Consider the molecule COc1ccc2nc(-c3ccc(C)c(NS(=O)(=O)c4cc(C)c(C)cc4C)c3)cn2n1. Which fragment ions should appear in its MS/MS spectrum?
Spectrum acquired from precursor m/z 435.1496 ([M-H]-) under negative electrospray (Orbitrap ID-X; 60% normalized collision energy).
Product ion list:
(183.048,100)[C9H11O2S-] (63.962,75)[O2S-] (237.077,36)[C13H9N4O-] (119.086,31)[C9H11-] (221.082,5)[C13H9N4-] (135.081,5) (341.140,3) (190.087,2) (191.090,2) (355.155,2) (165.037,2)[C9H9OS-]
